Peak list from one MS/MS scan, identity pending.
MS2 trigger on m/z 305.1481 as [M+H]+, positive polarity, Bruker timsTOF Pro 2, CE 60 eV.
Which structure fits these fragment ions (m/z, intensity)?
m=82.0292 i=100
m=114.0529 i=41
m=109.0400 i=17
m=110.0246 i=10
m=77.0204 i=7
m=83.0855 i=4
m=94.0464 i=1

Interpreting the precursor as [M+H]+ gives M = 305.1481 - 1.0073, i.e. 304.1408 Da.
formula_candidates=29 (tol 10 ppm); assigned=C14H19F3N2O2; error=+3.2 ppm; rdbe=5
Observed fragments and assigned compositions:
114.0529 C3H7F3N+, loss of C11H13NO2
110.0246 C5H4NO2+, loss of C9H16F3N
109.0400 C5H5N2O+, loss of C9H15F3O
83.0855 C6H11+, loss of C8H9F3N2O2
82.0292 C4H4NO+, loss of C10H16F3NO
77.0204 C3H3F2+, loss of C11H17FN2O2
Explained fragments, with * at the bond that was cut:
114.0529 *N(*)CCC(F)(F)F
110.0246 *C(=O)Cc1ccon1
83.0855 *C1CCCCC1
82.0292 *Cc1ccon1
Answer: C14H19F3N2O2, O=C(Cc1ccon1)N(CCC(F)(F)F)C1CCCCC1
